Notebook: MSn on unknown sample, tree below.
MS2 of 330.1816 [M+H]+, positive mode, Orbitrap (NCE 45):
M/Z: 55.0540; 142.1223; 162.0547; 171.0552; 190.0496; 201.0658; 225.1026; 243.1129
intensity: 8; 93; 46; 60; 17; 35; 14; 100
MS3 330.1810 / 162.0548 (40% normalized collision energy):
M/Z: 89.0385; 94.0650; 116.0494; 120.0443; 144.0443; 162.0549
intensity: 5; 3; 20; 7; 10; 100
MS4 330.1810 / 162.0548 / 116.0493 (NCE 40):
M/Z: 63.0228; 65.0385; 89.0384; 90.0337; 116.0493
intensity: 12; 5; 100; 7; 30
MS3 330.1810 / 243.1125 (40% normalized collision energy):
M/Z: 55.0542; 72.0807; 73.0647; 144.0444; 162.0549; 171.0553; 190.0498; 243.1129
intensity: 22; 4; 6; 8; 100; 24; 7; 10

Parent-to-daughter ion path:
C18H24N3O3+, minus C4H9NO gives C14H15N2O2+
1. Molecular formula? C18H23N3O3
2. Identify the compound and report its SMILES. O=C(NCCCCN1CCOCC1)c1cc(=O)c2ccccc2[nH]1
